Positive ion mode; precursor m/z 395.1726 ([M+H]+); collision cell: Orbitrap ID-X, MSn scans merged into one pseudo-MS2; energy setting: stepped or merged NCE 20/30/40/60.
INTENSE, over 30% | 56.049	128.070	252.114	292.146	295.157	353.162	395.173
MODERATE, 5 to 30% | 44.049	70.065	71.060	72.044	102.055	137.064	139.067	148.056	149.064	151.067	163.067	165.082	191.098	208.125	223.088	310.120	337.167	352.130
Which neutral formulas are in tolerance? C18H23FN4O5 (+0.2 ppm), C17H29F2N2O2PS (-0.6 ppm), C17H27FO9 (+3.6 ppm); 57 CHNOPSFCl formulas within 5 ppm
Determine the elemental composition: C18H23FN4O5
Name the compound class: Diazinanes / Piperazines
Suggested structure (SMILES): c1(F)cc(N2CC(CNC(C)=O)OC2=O)ccc1N1CCN(C(=O)CO)CC1
Any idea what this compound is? Eperezolid
